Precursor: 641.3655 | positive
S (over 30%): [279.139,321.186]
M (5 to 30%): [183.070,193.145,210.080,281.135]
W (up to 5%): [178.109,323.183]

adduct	[2M+H]+
formula	C15H24N6S
smiles	CC(C)c1nsc(N2CCC(c3nncn3C(C)C)CC2)n1
instrument	Bruker timsTOF Pro 2
collision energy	60 eV
ccs	244.7
